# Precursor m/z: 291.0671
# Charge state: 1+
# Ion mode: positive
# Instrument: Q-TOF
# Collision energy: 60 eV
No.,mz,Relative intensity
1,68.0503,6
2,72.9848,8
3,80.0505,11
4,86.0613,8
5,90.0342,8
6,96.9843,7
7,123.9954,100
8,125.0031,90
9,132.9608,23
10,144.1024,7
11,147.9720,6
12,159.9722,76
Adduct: [M+H]+
Candidate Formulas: C8H19O7PS (+3.1 ppm), C12H16Cl2N2O2 (+3.2 ppm), C7H15FN2O7S (+4.9 ppm), C8H20ClN2O3PS (-7.8 ppm), C16H10N4S (-9.6 ppm); 56 CHNOPSFCl formulas within 10 ppm
Formula: C12H16Cl2N2O2
Fragments: 159.9722 C6H4Cl2N+, 123.9954 C6H3ClN+, 80.0505 C5H6N+
Smiles: COC1CC(CO)N(Cc2ncc(Cl)cc2Cl)C1
